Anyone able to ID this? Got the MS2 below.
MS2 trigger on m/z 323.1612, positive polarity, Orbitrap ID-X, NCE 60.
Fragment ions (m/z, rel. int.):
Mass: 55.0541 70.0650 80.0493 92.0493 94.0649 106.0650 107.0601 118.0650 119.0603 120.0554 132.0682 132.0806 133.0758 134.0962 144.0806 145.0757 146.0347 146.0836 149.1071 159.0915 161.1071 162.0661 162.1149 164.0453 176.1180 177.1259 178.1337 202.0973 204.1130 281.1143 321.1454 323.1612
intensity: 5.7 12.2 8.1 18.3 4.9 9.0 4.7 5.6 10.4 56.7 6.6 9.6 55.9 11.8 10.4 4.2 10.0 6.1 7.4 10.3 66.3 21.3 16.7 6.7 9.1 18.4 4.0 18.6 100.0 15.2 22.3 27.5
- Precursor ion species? [M+H]+
- Determine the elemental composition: C17H18N6O
- Compound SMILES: O=C(NCc1ccnc(N2CCCC2)c1)c1ccc2nccn2n1
